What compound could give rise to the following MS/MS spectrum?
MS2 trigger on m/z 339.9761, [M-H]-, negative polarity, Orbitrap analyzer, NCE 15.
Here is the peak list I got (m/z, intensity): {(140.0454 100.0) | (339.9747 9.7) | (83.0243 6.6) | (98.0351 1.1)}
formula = C12H12BrN3O2S
name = N-[4-acetyl-5-(4-bromophenyl)-4,5-dihydro-1,3,4-thiadiazol-2-yl]acetamide
smiles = CC(=O)NC1=NN(C(C)=O)C(c2ccc(Br)cc2)S1
